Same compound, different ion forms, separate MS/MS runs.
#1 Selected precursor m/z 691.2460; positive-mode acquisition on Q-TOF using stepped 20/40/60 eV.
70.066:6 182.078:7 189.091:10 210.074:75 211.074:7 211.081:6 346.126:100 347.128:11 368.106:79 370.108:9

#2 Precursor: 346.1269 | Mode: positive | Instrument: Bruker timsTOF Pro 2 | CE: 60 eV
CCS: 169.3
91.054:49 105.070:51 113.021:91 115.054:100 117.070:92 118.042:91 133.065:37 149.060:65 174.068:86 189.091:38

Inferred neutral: 345.1194 from 691.2460 as [2M+H]+, 345.1196 from 346.1269 as [M+H]+
Question: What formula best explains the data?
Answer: C16H18F3NO4
Question: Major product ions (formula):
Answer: from the [M+H]+ precursor, 174.068 C11H10O2+; 118.042 C8H6O+; 117.070 C9H9+; 115.054 C9H7+; 113.021 C3H4F3O+
Question: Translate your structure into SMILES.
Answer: O=C(COCC(F)(F)F)N1CCCC1c1cccc2c1OCCO2
